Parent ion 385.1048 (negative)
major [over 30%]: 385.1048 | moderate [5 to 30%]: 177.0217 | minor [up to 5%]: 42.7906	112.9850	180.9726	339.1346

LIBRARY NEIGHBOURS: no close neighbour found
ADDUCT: [M-H]-
FORMULA: C17H18ClF3N4O
SMILES: O=C(NCC1CCN(CC(F)(F)F)C1)c1cc(-c2ccccc2Cl)n[nH]1
INSTRUMENT: Orbitrap ID-X
COLLISION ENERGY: 20% (normalized)
